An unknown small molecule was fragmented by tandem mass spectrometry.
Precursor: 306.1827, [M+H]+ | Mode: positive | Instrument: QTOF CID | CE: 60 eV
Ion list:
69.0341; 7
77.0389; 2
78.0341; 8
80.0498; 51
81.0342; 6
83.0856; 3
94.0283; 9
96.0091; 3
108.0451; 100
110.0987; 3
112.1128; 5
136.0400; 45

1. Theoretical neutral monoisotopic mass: 305.1739
2. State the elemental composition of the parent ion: C16H24N3O3+
3. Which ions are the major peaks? 136.0400 C7H6NO2+, 112.1128 C7H14N+, 108.0451 C6H6NO+, 94.0283 C5H4NO+, 81.0342 C5H5O+, 80.0498 C5H6N+, 78.0341 C5H4N+, 69.0341 C4H5O+
4. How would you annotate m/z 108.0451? C6H6NO+
5. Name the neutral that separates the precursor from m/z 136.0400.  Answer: C9H18N2O
6. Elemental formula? C16H23N3O3
7. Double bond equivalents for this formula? 7
8. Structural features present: amide, piperidine
9. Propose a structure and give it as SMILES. c1(C(=O)N2CCC(C(C)NC(C)=O)CC2)ncoc1C1CC1
